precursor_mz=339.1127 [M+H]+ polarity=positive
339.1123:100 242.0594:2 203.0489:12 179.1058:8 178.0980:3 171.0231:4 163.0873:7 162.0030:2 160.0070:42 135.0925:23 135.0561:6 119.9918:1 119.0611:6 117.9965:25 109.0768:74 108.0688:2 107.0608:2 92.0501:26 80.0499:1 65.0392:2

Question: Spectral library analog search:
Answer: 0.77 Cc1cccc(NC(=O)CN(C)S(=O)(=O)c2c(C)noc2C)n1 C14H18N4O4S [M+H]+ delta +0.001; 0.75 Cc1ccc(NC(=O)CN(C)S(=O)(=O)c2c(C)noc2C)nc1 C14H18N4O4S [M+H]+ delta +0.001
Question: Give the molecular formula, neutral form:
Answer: C14H18N4O4S
Question: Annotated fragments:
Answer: 160.0070 C5H6NO3S+; 135.0925 C8H11N2+; 117.9965 C3H4NO2S+; 109.0768 C6H9N2+; 92.0501 C6H6N+
Question: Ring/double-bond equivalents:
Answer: 8
Question: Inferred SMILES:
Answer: O=C(Nc1cccc(C)n1)C(C)NS(=O)(=O)c1c(C)noc1C
Question: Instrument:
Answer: Bruker timsTOF Pro 2
Question: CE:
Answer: stepped 20/40/60 eV
Question: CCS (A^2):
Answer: 176.7
